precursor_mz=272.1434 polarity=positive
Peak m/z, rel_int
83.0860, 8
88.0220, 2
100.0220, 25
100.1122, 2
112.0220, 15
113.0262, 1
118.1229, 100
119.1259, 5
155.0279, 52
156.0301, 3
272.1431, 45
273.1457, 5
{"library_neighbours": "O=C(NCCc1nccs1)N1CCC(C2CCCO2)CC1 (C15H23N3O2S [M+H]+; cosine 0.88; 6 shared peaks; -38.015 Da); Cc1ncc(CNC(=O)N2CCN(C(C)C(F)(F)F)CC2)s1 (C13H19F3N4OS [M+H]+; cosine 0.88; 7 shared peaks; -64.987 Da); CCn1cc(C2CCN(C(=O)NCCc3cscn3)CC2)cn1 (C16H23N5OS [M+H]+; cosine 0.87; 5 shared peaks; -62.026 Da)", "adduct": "[M+H]+", "formula": "C12H21N3O2S", "fragments": "155.0279 C6H7N2OS+; 118.1229 C6H16NO+; 100.0220 C4H6NS+", "groups": "alcohol, urea, thiazole", "smiles": "Cc1ncc(CNC(=O)NC(CO)CC(C)C)s1", "instrument": "Bruker timsTOF Pro 2", "collision_energy": "20 eV", "ccs": "168.3"}
